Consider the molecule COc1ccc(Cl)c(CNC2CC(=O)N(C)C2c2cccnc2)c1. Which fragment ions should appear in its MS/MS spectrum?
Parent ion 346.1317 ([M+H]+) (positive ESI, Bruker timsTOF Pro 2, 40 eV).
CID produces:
high (> 30 %):
155.0263
mid (5–30 %):
125.0157	92.0498	94.0655	123.0919	224.0479	91.0548
CCS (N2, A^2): 177.4
